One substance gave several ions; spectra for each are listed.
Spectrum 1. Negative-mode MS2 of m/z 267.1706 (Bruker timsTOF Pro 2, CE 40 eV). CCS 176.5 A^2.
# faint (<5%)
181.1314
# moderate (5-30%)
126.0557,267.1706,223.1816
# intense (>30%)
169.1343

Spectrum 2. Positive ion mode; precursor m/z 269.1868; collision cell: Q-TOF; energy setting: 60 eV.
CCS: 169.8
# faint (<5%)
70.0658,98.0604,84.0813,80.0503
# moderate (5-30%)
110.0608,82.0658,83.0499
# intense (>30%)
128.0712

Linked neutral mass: 268.1779 from 267.1706 as [M-H]-, 268.1795 from 269.1868 as [M+H]+
{"formula": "C14H24N2O3", "fragments": "from the [M-H]- precursor, 223.1816 C13H23N2O-; 169.1343 C9H17N2O-; 126.0557 C6H8NO2-", "smiles": "CC1CCCCC1NC(=O)CN1CCC(C(=O)O)C1"}
